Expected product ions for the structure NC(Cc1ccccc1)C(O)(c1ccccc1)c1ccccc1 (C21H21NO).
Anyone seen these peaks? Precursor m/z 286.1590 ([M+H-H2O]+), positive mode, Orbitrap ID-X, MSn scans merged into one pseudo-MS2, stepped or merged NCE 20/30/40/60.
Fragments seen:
abundant [>30%] | 194.0963 [C14H12N+]; 195.1041 [C14H13N+]; 286.1594 [C21H20N+]
less abundant [5-30%] | 65.0385; 91.0540 [C7H7+]; 104.0493 [C7H6N+]; 152.0619; 165.0698 [C13H9+]; 167.0855 [C13H11+]; 176.0621 [C14H8+]; 191.0854 [C15H11+]; 193.0885 [C14H11N+]
low abundance [<5%] | 116.0494 [C8H6N+]; 117.0572 [C8H7N+]; 177.0699 [C14H9+]; 180.0807
